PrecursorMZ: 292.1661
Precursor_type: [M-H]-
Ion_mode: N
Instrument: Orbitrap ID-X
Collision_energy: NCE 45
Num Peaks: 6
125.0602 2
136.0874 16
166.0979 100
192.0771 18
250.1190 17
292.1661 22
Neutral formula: C15H23N3O3. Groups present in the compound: amide, pyrazole. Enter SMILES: CC1CC(C)C(C(=O)Nc2cc(C3CCCOC3)[nH]n2)O1.
